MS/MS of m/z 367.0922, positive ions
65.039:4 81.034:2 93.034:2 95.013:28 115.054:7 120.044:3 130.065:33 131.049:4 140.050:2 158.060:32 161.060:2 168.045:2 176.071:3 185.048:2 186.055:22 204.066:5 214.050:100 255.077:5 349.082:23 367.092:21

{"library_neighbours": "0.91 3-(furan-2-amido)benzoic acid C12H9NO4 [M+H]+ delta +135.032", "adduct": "[M+H]+", "candidate_formulas": "C19H14N2O6 (-0.7 ppm), C12H19F4O6P (-1.7 ppm), C25H12F2O (-1.9 ppm); 73 CHNOPSFCl formulas within 5 ppm", "formula": "C19H14N2O6", "class": "Anilides", "smiles": "O=C(Nc1ccc(O)c(C(=O)O)c1)c1cccc(NC(=O)c2ccco2)c1", "instrument": "Orbitrap ID-X", "collision_energy": "stepped or merged NCE 20/30/60"}
